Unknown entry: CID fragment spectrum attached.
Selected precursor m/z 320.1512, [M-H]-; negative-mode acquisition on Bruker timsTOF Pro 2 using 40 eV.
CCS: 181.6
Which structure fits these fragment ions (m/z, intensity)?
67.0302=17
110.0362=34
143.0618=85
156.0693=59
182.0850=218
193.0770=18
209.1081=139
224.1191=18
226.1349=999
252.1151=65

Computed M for [M-H]-: 320.1512 + 1.0073 = 321.1585
Against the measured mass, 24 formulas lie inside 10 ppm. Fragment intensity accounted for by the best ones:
C10H23N7O3S +0.5 ppm, 95%
C18H19N5O -1.5 ppm, 100%
C15H20FN5O2 -5.1 ppm, 95%
C11H24N5O4P +5.9 ppm, 95%
C16H24N3O2P -6.7 ppm, 95%
Assigned: C18H19N5O; ppm error -1.5; rings + double bonds 12.
Breaking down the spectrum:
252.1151 C15H14N3O-, loss of C3H4N2
226.1349 C14H16N3-, loss of C4H2N2O
209.1081 C14H13N2-, loss of C4H5N3O
182.0850 C12H10N2-, loss of C6H8N3O
156.0693 C10H8N2-, loss of C8H10N3O
143.0618 C9H7N2-, loss of C9H11N3O
110.0362 C4H4N3O-, loss of C14H14N2
These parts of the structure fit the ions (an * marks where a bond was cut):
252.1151 *C(=O)N1CCCCC1c1nc(-c2ccccc2)c[nH]1
226.1349 *N1CCCCC1c1nc(-c2ccccc2)c[nH]1
209.1081 *CCCCC(*)c1nc(-c2ccccc2)c[nH]1
182.0850 *CCC(*)c1nc(-c2ccccc2)c[nH]1
Which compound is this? 2-(4-phenyl-1H-imidazol-2-yl)-1-(1H-pyrazole-4-carbonyl)piperidine, C18H19N5O, SMILES O=C(c1cn[nH]c1)N1CCCCC1c1nc(-c2ccccc2)c[nH]1.
